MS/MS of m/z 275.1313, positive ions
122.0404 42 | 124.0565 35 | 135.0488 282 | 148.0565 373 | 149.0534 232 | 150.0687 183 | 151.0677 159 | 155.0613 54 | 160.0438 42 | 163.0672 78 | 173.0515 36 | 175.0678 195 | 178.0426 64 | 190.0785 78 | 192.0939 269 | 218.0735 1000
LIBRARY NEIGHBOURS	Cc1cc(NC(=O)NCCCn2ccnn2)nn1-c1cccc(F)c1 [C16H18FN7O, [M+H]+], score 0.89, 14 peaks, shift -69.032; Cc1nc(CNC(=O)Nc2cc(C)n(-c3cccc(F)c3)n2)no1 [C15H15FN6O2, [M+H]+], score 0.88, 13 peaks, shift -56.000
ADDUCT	[M+H]+
NEUTRAL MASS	274.1230
FORMULA	C14H15FN4O
FRAGMENTS	218.0735 C11H9FN3O+; 192.0939 C10H11FN3+; 175.0678 C10H8FN2+; 163.0672 C9H8FN2+; 150.0687 C7H8N3O+
RDBE	9
SMILES	Cc1cc(NC(=O)NC2CC2)nn1-c1cccc(F)c1
INSTRUMENT	Bruker timsTOF Pro 2
COLLISION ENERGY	40 eV
CCS	164.7
